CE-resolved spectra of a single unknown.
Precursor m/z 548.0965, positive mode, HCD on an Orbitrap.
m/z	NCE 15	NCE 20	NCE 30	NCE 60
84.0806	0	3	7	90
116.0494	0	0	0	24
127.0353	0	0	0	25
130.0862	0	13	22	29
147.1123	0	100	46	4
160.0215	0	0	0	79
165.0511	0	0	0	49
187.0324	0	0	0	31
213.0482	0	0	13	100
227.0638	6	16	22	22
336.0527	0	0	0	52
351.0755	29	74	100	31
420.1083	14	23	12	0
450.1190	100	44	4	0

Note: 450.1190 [C23H18F2N5OS+] is the top peak at low CE, replaced by 213.0482 [C12H9N2S+] once the energy is high.
Adduct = [M+H]+
Formula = C23H20F2N5O5PS
Class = Benzene and substituted derivatives / Phenylpropanes
Smiles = CC(c1nc(-c2ccc(C#N)cc2)cs1)C(Cn1cncn1)(OCOP(=O)(O)O)c1ccc(F)cc1F
Name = Fosravuconazole
